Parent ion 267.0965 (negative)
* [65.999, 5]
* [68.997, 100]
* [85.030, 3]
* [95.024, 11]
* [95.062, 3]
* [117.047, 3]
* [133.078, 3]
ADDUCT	[M-H]-
CANDIDATE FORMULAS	C10H15F3N2O3 (+1.1 ppm), C8H12N8O3 (+2.0 ppm), C8H12F4N6 (-8.1 ppm), C10H21ClN2O2S (+9.5 ppm); 23 CHNOPSFCl formulas within 10 ppm
FORMULA	C10H15F3N2O3
FRAGMENTS	95.024 C4H3N2O-; 68.997 CF3-; 65.999 C3NO-
RDBE	3
SMILES	O=C(CN1CCCCC(O)C1=O)NCC(F)(F)F
INSTRUMENT	Bruker timsTOF Pro 2
COLLISION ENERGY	60 eV
CCS	154.0
